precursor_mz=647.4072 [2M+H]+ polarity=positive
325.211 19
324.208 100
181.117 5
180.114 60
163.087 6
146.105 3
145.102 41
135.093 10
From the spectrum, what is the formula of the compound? C20H25N3O
Which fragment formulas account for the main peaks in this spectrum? 324.208 C20H26N3O+, 180.114 C9H14N3O+, 145.102 C11H13+
Report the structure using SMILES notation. CC1(C)CC(NC(=O)Cc2n[nH]c3c2CCCC3)c2ccccc21
Chemical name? N-(3,3-dimethyl-2,3-dihydro-1H-inden-1-yl)-2-(4,5,6,7-tetrahydro-1H-indazol-3-yl)acetamide
Instrument: Bruker timsTOF Pro 2
Energy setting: stepped 20/40/60 eV
Collision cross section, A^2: 270.9
